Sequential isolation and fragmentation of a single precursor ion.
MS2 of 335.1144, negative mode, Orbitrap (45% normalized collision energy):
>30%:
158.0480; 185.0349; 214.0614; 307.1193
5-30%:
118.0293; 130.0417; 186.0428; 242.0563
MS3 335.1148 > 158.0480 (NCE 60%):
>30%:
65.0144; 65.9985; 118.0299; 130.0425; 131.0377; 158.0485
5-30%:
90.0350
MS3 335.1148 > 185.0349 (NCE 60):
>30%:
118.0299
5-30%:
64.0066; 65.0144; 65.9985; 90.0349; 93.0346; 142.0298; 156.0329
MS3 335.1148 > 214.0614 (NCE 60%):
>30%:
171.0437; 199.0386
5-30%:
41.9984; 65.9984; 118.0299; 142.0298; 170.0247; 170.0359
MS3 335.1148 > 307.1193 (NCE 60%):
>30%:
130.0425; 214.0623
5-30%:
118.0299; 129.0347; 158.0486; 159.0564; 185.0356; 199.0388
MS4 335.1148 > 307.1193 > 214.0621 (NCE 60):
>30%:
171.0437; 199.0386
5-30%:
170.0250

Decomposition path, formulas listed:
C18H15N4O3- -(C9H9N2O2)-> C9H6N2O-
C18H15N4O3- -(C8H10N2O)-> C10H5N2O2-
C18H15N4O3- -(C7H7NO)-> C11H8N3O2-
C18H15N4O3- -(CO)-> C17H15N4O2- -(C6H7N)-> C11H8N3O2-
Adduct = [M-H]-
Formula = C18H16N4O3
Smiles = CN(Cc1ccncc1)C(=O)c1cn[nH]c1-c1ccc2c(c1)OCO2
